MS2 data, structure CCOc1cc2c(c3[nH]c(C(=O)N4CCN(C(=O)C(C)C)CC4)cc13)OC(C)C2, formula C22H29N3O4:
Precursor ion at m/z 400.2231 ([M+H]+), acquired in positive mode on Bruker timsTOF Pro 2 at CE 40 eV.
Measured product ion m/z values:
<peaks>
mz:216.103 ab:100
mz:244.098 ab:50
mz:187.063 ab:19
mz:113.072 ab:5
</peaks>
